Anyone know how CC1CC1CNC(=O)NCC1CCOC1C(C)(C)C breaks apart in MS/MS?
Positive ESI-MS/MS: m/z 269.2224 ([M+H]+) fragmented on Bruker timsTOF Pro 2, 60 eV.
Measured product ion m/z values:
above 30% of base peak: 77.0401 / 79.0558 / 81.0713 / 95.0865 | 5-30%: 82.0657 / 84.0827 / 85.0662 / 86.0973 / 91.0546 / 93.0703 / 96.0825
Ion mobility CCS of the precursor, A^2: 169.7
